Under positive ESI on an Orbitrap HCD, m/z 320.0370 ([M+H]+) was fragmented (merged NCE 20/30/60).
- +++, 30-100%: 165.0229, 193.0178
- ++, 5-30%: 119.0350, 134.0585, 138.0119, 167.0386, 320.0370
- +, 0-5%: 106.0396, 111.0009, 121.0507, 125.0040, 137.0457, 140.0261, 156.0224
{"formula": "C13H10ClN5OS", "smiles": "O=C(CSc1ncnc2nc[nH]c12)Nc1ccccc1Cl"}
